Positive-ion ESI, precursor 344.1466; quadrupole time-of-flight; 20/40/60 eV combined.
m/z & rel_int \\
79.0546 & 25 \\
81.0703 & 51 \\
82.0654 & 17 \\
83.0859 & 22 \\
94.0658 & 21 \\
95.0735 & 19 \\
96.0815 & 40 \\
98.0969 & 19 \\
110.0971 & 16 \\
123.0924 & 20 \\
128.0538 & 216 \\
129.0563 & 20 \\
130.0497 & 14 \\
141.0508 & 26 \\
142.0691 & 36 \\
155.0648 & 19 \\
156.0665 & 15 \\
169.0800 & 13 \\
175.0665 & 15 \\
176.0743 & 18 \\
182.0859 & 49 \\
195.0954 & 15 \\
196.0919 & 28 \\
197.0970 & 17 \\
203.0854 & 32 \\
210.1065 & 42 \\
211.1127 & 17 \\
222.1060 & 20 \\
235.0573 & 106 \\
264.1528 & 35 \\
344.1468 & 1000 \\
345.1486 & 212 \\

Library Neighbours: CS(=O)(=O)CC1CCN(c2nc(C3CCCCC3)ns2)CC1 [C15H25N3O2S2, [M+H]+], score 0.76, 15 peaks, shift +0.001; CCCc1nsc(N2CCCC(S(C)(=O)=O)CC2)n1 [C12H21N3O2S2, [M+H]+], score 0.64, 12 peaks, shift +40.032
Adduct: [M+H]+
Formula: C15H25N3O2S2
Precursor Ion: C15H26N3O2S2+
Fragments: 264.1528 C14H22N3S+; 210.1065 C10H16N3S+; 128.0538 C6H10NS+; 96.0815 C6H10N+; 81.0703 C6H9+
Smiles: CS(=O)(=O)CC1CCCN(c2nc(C3CCCCC3)ns2)C1
